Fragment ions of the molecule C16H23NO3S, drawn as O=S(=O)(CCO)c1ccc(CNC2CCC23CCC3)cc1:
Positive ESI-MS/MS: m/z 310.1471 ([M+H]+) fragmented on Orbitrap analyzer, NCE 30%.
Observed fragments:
Peak         质荷比          相对强度 (%)
1            55.0540      9
2            67.0539      71
3            91.0538      4
4            93.0695      16
5            95.0852      100
6            107.0488     5
7            199.0420     4
